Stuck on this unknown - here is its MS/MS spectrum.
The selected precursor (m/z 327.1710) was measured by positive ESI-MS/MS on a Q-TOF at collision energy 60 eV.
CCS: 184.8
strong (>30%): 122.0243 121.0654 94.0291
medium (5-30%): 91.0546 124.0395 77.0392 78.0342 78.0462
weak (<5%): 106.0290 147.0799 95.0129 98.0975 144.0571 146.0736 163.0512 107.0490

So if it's [M+H]+, the molecule itself is 327.1710 - 1.0073 = 326.1637 Da.
10 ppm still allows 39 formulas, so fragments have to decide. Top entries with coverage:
C16H23FN2O4 -1.4 ppm, 100%
C19H22N2O3 +2.1 ppm, 100%
C14H23ClN6O +4.7 ppm, 100%
C13H23N6O2P +5.3 ppm, 100%
Tie-break: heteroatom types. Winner C19H22N2O3 (+2.1 ppm, RDBE 10); runner-up C16H23FN2O4 needs more element kinds.
Main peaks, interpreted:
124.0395 C6H6NO2+, loss of C13H17NO
122.0243 C6H4NO2+, loss of C13H19NO
121.0654 C8H9O+, loss of C11H14N2O2; methoxybenzyl
94.0291 C5H4NO+, loss of C14H19NO2
91.0546 C7H7+, loss of C12H16N2O3; benzyl/tropylium
78.0342 C5H4N+, loss of C14H19NO3
77.0392 C6H5+, loss of C13H18N2O3; phenyl
Output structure COc1ccc(CC2CCN(C(=O)c3ccc(O)nc3)CC2)cc1, formula C19H22N2O3.
